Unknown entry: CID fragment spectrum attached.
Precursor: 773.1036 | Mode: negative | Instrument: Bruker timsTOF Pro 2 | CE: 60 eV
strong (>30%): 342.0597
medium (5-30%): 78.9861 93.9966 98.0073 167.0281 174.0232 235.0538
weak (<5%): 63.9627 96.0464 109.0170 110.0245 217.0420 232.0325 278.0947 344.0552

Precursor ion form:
[2M-H]-
Formula:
C14H17N3O6S2
Which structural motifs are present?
carboxylic acid; amide; sulfonamide; furan; thiazole
SMILES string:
Cc1nc(C(C)NC(=O)c2ccc(CNS(C)(=O)=O)o2)sc1C(=O)O
Record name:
2-(1-{[5-(methanesulfonamidomethyl)furan-2-yl]formamido}ethyl)-4-methyl-1,3-thiazole-5-carboxylic acid
